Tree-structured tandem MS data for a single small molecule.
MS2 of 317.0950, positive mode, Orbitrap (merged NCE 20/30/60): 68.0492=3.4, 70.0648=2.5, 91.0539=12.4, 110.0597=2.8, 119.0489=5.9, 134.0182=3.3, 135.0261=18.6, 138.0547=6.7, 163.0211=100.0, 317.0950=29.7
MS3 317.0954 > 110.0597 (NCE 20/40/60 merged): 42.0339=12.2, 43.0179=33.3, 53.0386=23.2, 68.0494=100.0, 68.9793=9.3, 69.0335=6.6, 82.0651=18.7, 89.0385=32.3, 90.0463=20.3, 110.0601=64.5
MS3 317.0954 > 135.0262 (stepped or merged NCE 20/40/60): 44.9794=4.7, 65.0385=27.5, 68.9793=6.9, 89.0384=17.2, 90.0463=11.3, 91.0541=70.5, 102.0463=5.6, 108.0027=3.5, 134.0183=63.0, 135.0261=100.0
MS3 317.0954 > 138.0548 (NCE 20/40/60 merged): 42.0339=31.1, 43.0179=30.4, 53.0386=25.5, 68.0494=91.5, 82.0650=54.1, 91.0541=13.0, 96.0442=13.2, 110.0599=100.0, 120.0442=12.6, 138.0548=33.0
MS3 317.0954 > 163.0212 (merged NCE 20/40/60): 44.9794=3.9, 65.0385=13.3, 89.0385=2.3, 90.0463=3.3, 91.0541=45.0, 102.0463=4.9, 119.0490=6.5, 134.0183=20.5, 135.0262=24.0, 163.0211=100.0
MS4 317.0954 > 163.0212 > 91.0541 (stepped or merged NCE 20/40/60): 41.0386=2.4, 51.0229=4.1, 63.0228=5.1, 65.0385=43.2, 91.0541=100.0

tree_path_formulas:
C16H17N2O3S+ -(C10H9NO2S)-> C6H8NO+
C16H17N2O3S+ -(C8H10N2O3)-> C8H7S+
C16H17N2O3S+ -(C9H9NOS)-> C7H8NO2+
C16H17N2O3S+ -(C7H10N2O2)-> C9H7OS+
Adduct: [M+H]+
Formula: C16H16N2O3S
Smiles: Cc1noc(C)c1CC(=O)NCc1cc(-c2ccco2)cs1
